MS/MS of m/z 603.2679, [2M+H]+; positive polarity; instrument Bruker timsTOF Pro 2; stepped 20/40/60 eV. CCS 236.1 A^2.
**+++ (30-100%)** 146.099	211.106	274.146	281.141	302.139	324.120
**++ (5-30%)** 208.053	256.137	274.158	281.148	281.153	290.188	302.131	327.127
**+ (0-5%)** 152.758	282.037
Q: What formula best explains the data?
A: C17H19NO4
Q: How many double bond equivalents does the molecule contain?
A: 9
Q: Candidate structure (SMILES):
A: O=C(C1Cc2ccccc21)N1CC2COCCC2(C(=O)O)C1
